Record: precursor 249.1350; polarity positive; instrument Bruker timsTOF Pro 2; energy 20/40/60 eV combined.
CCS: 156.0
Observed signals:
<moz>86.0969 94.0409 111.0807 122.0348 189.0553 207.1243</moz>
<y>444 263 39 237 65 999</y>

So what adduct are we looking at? [M+H-H2O]+
Which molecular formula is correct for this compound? C12H18N4O3
Annotated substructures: carboxylic acid, amide, aniline nitrogen
Canonical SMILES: CCC(CC)(CC(=O)O)NC(=O)c1nccnc1N
